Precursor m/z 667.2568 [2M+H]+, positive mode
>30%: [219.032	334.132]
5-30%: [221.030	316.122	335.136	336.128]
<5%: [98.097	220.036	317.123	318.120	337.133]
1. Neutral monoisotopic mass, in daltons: 333.1244
2. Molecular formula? C17H20ClN3O2
3. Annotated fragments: 334.132 C17H21ClN3O2+; 219.032 C11H8ClN2O+; 98.097 C6H12N+
4. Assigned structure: Cc1cc(C(=O)N2CC(O)CCC2C)nn1-c1cccc(Cl)c1
5. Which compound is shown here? rac-(3R,6R)-1-[1-(3-chlorophenyl)-5-methyl-1H-pyrazole-3-carbonyl]-6-methylpiperidin-3-ol
6. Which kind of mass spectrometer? Bruker timsTOF Pro 2
7. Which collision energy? 20/40/60 eV combined
8. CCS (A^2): 240.1
